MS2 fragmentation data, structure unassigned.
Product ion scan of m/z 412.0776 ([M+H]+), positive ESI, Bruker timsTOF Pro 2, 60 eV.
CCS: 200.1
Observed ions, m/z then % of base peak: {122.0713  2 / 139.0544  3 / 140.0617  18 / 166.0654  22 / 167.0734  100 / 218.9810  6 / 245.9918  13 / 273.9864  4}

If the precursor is [M+H]+, then M = 412.0776 - 1.0073 = 411.0703 Da.
The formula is C19H18BrN5O (+2.1 ppm, RDBE 13).
Fragment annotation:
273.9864 C13H9BrNO+, loss of C6H10N4
245.9918 C12H9BrN+, loss of C7H10N4O
167.0734 C12H9N+, loss of C7H10BrN4O
166.0654 C12H8N+, loss of C7H11BrN4O
Result: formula C19H18BrN5O, SMILES Cc1nc(-c2cccc(Br)c2)ccc1C(=O)NCCNc1ncccn1
